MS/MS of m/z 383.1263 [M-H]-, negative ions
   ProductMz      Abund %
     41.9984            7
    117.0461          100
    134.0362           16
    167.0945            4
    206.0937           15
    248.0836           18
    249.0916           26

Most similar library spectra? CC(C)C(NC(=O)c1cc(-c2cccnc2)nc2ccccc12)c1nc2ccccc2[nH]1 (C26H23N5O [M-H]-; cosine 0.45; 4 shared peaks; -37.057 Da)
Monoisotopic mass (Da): 384.1335
Which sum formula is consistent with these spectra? C21H16N6O2
Identify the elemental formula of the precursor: C21H15N6O2-
Functional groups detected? amide; benzene ring; pyridine; imidazole
Compound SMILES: O=C(Nc1cccc(Cn2nc3ccccn3c2=O)c1)c1ccc2cncn2c1
MS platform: Orbitrap ID-X
CE: NCE 45
